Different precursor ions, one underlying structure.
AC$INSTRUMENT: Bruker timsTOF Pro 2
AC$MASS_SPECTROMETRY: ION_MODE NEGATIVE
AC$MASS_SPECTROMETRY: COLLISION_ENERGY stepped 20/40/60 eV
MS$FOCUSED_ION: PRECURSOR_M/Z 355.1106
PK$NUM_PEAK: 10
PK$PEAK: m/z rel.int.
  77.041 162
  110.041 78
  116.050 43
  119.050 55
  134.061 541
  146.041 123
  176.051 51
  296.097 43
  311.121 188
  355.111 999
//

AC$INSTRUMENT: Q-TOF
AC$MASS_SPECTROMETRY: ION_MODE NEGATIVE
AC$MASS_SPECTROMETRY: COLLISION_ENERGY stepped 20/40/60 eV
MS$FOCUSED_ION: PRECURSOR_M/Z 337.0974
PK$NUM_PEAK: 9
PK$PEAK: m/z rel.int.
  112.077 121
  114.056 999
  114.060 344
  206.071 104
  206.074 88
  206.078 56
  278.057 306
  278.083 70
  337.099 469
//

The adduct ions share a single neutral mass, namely 356.1179 from 355.1106 as [M-H]-, 356.1152 from 337.0974 as [M-H-H2O]-.
Question: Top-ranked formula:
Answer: C19H17FN2O4
Question: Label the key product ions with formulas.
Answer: from the [M-H-H2O]- precursor, 206.071 C10H10N2O3-, 114.056 C5H8NO2-
Question: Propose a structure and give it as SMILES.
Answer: c1cc(C(=O)N(C)C2CCN(c3ccccc3F)C2=O)ccc1C(=O)O
